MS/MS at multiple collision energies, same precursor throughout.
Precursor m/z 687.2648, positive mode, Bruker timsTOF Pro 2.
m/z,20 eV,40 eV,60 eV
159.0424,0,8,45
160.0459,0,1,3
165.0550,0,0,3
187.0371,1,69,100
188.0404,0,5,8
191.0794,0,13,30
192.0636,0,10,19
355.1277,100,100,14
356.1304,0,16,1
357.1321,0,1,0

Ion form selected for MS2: [2M+Na]+
Determine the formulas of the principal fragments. 191.0794 C8H12N2NaO2+; 187.0371 C9H8NaO3+; 159.0424 C8H8NaO2+
Empirical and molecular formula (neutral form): C17H20N2O5
Top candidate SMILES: c1(C(=O)NC(C(=O)O)c2ccc(OC)cc2)cc(C(C)(C)C)on1
